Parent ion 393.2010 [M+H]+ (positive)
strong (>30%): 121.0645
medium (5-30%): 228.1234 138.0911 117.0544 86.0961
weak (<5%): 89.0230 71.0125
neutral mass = 392.1947
formula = C20H28N2O6
diagnostic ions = 86.0961 = leucine/isoleucine immonium
groups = ester; amide; phenol; benzene ring; epoxide
name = JPM-OEt
smiles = CCOC(=O)C1OC1C(=O)NC(CC(C)C)C(=O)NCCc1ccc(O)cc1
instrument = Orbitrap ID-X
collision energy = 30% (normalized)
